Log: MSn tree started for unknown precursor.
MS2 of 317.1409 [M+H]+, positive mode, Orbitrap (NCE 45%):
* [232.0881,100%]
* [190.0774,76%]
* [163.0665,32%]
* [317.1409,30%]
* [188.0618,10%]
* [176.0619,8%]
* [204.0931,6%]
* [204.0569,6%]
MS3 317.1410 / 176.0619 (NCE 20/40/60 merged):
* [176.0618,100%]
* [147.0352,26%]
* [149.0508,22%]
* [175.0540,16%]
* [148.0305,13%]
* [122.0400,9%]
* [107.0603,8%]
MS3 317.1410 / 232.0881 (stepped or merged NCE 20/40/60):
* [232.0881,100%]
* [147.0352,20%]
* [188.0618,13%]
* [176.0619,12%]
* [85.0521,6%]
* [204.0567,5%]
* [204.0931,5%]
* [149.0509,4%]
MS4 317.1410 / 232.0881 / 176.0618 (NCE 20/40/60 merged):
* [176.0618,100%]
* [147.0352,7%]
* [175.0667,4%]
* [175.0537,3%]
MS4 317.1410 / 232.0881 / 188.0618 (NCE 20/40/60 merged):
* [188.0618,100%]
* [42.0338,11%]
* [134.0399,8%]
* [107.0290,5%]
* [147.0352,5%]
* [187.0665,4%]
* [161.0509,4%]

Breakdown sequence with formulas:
C16H18FN4O2+, minus C7H11NO2 gives C9H7FN3+
C16H18FN4O2+, minus C4H7NO gives C12H11FN3O+, minus C3H4O gives C9H7FN3+
C16H18FN4O2+, minus C4H7NO gives C12H11FN3O+, minus C2H4O gives C10H7FN3+
1. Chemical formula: C16H17FN4O2
2. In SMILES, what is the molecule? c1(F)ccc2ncnc(N3CCOC(C(=O)NC4CC4)C3)c2c1
3. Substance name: N-cyclopropyl-4-(6-fluoroquinazolin-4-yl)morpholine-2-carboxamide
